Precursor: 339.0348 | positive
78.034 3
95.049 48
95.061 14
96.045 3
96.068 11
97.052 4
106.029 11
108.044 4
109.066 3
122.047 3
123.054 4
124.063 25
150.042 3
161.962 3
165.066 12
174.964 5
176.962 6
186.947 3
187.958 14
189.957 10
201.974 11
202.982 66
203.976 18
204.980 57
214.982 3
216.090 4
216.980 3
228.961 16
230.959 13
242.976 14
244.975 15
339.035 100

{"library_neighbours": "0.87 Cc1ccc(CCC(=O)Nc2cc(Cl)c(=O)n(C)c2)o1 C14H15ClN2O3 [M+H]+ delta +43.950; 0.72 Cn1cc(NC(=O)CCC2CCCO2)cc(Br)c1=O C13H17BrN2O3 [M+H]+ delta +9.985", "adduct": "[M+H]+", "formula": "C14H15BrN2O3", "precursor_ion": "C14H16BrN2O3+", "fragments": "202.982 C6H8BrN2O+; 124.063 C6H8N2O+; 95.049 C6H7O+", "smiles": "Cc1ccc(CCC(=O)Nc2cc(Br)c(=O)n(C)c2)o1", "instrument": "Bruker timsTOF Pro 2", "collision_energy": "20/40/60 eV combined", "ccs": "166.3"}
